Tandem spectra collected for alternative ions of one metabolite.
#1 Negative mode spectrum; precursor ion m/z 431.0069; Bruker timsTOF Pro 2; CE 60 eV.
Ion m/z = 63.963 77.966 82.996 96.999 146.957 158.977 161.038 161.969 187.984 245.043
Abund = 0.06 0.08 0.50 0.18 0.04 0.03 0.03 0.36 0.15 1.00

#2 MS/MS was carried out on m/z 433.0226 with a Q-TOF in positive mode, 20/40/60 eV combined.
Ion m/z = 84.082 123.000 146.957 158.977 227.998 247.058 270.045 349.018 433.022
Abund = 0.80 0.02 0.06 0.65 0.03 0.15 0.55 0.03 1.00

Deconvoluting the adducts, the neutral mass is 432.0142 from 431.0069 as [M-H]-; 432.0153 from 433.0226 as [M+H]+.
Assigned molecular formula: C17H18Cl2N2O3S2
Annotate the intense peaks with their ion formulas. from the [M+H]+ precursor, 349.018 C13H15Cl2N2O3S+; 270.045 C13H14Cl2NO+; 158.977 C7H5Cl2+; 146.957 C4H3O2S2+; 84.082 C5H10N+
Proposed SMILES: N1(C(=O)Cc2ccc(Cl)c(Cl)c2)CCC(NS(=O)(=O)c2cccs2)CC1
Annotated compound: N-{1-[2-(3,4-dichlorophenyl)acetyl]piperidin-4-yl}thiophene-2-sulfonamide
